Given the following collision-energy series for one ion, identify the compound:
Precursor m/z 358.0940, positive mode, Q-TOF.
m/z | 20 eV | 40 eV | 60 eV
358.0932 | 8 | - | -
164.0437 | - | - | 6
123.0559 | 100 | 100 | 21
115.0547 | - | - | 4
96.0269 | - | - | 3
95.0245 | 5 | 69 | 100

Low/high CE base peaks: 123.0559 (C6H7N2O+) / 95.0245 (C4H3N2O+).
How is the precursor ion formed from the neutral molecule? [M+H]+
Peak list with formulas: 123.0559 C6H7N2O+, 95.0245 C4H3N2O+
Formula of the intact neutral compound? C16H15ClF3N3O
Structural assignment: CCn1cc(C(=O)NC2(c3cc(C(F)(F)F)ccc3Cl)CC2)cn1
